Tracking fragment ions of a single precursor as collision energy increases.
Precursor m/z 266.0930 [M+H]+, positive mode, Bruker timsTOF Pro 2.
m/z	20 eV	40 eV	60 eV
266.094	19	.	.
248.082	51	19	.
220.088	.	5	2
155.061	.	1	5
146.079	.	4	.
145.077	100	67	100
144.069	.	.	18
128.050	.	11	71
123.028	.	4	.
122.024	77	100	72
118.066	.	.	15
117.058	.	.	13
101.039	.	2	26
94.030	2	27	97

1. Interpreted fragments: 248.082 C15H10N3O+; 145.077 C9H9N2+; 144.069 C9H8N2+; 128.050 C9H6N+; 122.024 C6H4NO2+; 94.030 C5H4NO+
2. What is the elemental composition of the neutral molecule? C15H11N3O2
3. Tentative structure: O=C(Nc1cccc2cccnc12)c1ccc(=O)[nH]c1
